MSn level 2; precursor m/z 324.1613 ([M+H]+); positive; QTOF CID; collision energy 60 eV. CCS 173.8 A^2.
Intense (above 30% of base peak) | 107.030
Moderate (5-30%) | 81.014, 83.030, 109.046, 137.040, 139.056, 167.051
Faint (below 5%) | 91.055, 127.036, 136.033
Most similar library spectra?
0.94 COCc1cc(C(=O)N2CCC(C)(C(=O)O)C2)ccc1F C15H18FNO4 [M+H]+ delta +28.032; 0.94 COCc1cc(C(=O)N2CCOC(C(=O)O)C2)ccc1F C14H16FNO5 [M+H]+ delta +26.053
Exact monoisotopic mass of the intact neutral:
323.1533
Which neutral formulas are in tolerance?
C17H22FNO4 (+2.3 ppm), C7H21ClF3N9 (-6.3 ppm), C15H21F4NO2 (+9.8 ppm); 31 CHNOPSFCl formulas within 10 ppm
Which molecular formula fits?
C17H22FNO4
Main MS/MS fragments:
167.051 C9H8FO2+, 139.056 C8H8FO+, 137.040 C8H6FO+, 109.046 C7H6F+, 107.030 C7H4F+
Resolved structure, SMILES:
COCc1cc(C(=O)N2CCCC(CCC(=O)O)C2)ccc1F
